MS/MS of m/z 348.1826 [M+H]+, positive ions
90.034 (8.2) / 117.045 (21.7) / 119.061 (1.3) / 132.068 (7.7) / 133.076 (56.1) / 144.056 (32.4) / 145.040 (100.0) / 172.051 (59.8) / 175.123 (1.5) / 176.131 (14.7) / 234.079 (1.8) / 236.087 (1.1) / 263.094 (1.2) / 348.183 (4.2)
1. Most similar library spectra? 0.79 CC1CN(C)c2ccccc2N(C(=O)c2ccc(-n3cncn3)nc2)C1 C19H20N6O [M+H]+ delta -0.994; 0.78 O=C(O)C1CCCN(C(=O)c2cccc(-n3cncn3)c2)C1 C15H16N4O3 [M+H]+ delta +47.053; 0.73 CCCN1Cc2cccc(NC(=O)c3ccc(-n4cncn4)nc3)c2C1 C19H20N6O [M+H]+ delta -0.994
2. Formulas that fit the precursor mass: C20H21N5O (+2.1 ppm), C18H26N3O2P (-2.7 ppm), C10H27FN5O5P (+5.6 ppm), C15H21F4N5 (+5.8 ppm); 40 CHNOPSFCl formulas within 10 ppm
3. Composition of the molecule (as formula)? C20H21N5O
4. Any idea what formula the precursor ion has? C20H22N5O+
5. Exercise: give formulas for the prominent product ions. 176.131 C11H16N2+; 172.051 C9H6N3O+; 145.040 C8H5N2O+; 144.056 C8H6N3+; 133.076 C8H9N2+; 132.068 C8H8N2+; 117.045 C7H5N2+; 90.034 C6H4N+
6. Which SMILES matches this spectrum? CC(C)C1CN(C(=O)c2cccc(-n3cncn3)c2)c2ccccc2N1
7. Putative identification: 3-(propan-2-yl)-1-[3-(1H-1,2,4-triazol-1-yl)benzoyl]-1,2,3,4-tetrahydroquinoxaline
8. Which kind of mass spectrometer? Bruker timsTOF Pro 2
9. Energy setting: 40 eV
10. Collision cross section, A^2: 188.3
